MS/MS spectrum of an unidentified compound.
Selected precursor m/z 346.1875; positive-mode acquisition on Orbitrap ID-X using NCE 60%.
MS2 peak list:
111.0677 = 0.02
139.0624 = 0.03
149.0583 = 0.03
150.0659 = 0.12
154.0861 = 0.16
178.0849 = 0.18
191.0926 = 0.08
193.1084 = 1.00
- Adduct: [M+H]+
- Mass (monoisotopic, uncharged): 345.1801
- Report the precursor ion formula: C17H24N5O3+
- Fragment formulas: 193.1084 C9H13N4O+; 178.0849 C8H10N4O+; 154.0861 C8H12NO2+
- Assign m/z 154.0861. C8H12NO2+
- What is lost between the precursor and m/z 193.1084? C8H11NO2
- Formula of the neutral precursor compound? C17H23N5O3
- Double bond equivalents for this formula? 9
- Which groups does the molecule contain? methoxy; aniline nitrogen; urea; benzene ring; pyrimidine
- Output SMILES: COc1cc(NC(=O)Nc2c(C)nc(N(C)C)nc2C)cc(OC)c1
